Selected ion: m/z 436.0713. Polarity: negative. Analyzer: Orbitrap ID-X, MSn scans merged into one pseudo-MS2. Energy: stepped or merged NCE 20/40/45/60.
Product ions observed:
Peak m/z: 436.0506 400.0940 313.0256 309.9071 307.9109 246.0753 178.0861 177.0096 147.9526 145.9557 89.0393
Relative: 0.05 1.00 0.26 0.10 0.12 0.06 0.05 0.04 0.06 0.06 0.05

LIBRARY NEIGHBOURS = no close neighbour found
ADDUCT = [M+Cl]-
CANDIDATE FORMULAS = C9H20ClF4N7O2S (-1.2 ppm), C13H21ClF5NO5 (-2.4 ppm), C15H25Cl2NO7 (+2.7 ppm), C12H16FN9O4S (-2.7 ppm), C21H20ClNO5 (-2.7 ppm); 89 CHNOPSFCl formulas within 5 ppm
FORMULA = C21H20ClNO5
NEUTRAL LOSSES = ClH (hydrogen chloride) to 400.0940
SMILES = CN1CCC(c2c(O)cc(O)c3c(=O)cc(-c4ccccc4Cl)oc23)C1CO
NAME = riviciclib
